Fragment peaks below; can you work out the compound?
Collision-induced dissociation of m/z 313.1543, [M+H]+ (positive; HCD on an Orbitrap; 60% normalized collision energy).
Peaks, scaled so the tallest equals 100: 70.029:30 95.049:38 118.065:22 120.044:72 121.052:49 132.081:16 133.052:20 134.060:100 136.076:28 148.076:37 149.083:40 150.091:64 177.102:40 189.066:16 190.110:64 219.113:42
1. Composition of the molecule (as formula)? C18H20N2O3
2. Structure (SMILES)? COc1ccccc1N1CCN(C(=O)Oc2ccccc2)CC1
3. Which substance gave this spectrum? phenyl 4-(2-methoxyphenyl)piperazine-1-carboxylate
